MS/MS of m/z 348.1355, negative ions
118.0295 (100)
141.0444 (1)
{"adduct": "[M-H]-", "formula": "C20H19N3O3", "precursor_ion": "C20H18N3O3-", "smiles": "c1cccc(C(NC(=O)COc2cccc(-c3nnco3)c2)C2CC2)c1", "instrument": "Bruker timsTOF Pro 2", "collision_energy": "60 eV", "ccs": "182.5"}
